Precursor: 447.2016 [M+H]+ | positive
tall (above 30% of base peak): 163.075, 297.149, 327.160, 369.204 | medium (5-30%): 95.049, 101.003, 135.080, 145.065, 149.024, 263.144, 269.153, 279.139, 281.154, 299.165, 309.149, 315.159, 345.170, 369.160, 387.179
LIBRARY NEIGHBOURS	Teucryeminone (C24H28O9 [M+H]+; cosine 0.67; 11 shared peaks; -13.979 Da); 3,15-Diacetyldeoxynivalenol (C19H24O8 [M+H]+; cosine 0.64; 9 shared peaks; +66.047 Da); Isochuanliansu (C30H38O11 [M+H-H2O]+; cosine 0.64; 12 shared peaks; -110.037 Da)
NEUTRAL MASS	446.1941
FORMULA	C24H30O8
RDBE	10
CLASS	Organic acids and derivatives > Carboxylic acids and derivatives > Dicarboxylic acids and derivatives
SMILES	O1C(c2ccoc2)CC2(C(C)CC(=O)C3(COC(C)=O)C2CCCC32CO2)C1OC(C)=O
NAME	Gnaphalidin
INSTRUMENT	Orbitrap ID-X
COLLISION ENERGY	20% (normalized)
